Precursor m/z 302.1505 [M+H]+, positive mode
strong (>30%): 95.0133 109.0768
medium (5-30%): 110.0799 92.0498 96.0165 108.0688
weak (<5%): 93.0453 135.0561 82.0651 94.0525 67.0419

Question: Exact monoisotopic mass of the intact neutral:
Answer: 301.1426
Question: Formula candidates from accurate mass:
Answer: C16H19N3O3 (+1.9 ppm), C14H24NO4P (-3.6 ppm), C10H20N7O2P (+5.4 ppm); 30 CHNOPSFCl formulas within 10 ppm
Question: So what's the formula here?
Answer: C16H19N3O3
Question: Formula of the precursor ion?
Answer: C16H20N3O3+
Question: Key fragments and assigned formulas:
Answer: 109.0768 C6H9N2+; 108.0688 C6H8N2+; 95.0133 C5H3O2+; 93.0453 C5H5N2+; 92.0498 C6H6N+
Question: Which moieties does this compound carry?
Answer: amide; pyridine; furan
Question: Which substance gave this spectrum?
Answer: 2-[(furan-2-yl)formamido]-3-methyl-N-(2-methylpyridin-4-yl)butanamide
Question: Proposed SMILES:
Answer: Cc1cc(NC(=O)C(NC(=O)c2ccco2)C(C)C)ccn1
Question: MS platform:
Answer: Bruker timsTOF Pro 2
Question: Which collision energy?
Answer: 60 eV
Question: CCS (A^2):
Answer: 176.4
